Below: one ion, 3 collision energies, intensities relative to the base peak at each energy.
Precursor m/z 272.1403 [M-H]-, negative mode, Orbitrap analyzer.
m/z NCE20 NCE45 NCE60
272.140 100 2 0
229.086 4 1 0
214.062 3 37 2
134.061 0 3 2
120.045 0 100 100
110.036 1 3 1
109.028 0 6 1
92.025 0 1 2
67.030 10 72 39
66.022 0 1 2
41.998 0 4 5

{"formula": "C15H19N3O2", "smiles": "CC(C)Oc1ccc(C(C)NC(=O)c2cn[nH]c2)cc1"}
